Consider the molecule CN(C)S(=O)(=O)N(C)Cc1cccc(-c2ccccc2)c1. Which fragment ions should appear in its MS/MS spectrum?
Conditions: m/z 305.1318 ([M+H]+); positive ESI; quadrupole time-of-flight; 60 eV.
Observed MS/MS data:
115.0548=4.1
128.0625=9.9
141.0701=7.8
151.0547=7.0 "C12H7+"
152.0624=80.2 "C12H8+"
165.0702=100.0 "C13H9+"
167.0855=21.1 "C13H11+"
